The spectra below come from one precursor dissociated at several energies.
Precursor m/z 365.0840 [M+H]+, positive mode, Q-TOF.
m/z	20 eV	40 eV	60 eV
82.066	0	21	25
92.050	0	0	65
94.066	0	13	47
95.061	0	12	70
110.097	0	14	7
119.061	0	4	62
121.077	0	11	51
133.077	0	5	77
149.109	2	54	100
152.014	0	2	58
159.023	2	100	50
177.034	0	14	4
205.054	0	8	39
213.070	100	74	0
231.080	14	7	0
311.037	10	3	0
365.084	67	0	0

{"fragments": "213.070 C9H13N2O2S+; 121.077 C7H9N2+; 119.061 C7H7N2+; 95.061 C5H7N2+; 94.066 C6H8N+; 92.050 C6H6N+", "formula": "C16H17ClN4O2S", "smiles": "CCc1nc(S(=O)(=O)Nc2ccc(Cl)cc2C#N)cn1CC1CC1"}
